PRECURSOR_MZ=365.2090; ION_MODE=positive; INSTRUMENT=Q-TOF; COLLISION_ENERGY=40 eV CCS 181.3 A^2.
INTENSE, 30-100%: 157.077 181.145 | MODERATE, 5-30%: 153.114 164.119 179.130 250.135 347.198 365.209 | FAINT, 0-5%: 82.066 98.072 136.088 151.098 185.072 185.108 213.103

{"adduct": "[M+H]+", "fragments": "347.198 C20H23N6+, 250.135 C16H16N3+, 181.145 C9H17N4+, 179.130 C9H15N4+, 164.119 C9H14N3+, 157.077 C10H9N2+, 153.114 C7H13N4+, 98.072 C4H8N3+", "neutral_losses": "H2O (water) to 347.198", "formula": "C20H24N6O", "groups": "amide, benzene ring, piperidine, pyrazole", "name": "1-[4-(4-ethyl-4H-1,2,4-triazol-3-yl)piperidin-1-yl]-2-[4-(1H-pyrazol-1-yl)phenyl]ethan-1-one", "smiles": "CCn1cnnc1C1CCN(C(=O)Cc2ccc(-n3cccn3)cc2)CC1"}
